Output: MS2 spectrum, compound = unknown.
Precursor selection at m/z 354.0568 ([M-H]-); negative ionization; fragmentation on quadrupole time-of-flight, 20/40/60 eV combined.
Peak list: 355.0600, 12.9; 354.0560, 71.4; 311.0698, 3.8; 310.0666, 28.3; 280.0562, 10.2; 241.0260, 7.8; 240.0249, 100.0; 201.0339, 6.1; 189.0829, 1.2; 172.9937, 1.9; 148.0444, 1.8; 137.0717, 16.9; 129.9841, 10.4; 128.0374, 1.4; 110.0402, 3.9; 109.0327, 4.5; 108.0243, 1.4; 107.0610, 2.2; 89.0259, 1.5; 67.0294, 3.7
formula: C14H14FN3O5S
smiles: O=C(O)c1cc(NS(=O)(=O)c2cnn(C3CCOC3)c2)ccc1F
